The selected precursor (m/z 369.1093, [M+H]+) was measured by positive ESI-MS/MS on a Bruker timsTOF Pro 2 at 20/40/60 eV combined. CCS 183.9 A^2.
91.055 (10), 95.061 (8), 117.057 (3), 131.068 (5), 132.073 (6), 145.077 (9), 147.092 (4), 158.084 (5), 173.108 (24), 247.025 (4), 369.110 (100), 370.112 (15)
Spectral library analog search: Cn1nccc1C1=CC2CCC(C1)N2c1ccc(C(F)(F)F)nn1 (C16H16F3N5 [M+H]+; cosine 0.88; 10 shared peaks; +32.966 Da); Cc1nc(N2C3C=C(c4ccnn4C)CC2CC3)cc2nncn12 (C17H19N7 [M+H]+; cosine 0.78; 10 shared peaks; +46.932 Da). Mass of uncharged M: 368.1016. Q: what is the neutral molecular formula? C17H16ClF3N4. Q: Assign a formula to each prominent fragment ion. 247.025 C10H7ClF3N2+, 173.108 C11H13N2+, 158.084 C10H10N2+, 145.077 C9H9N2+, 91.055 C7H7+. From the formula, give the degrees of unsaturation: 10. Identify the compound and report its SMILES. Cn1nccc1C1=CC2CCC(C1)N2c1ncc(C(F)(F)F)cc1Cl.
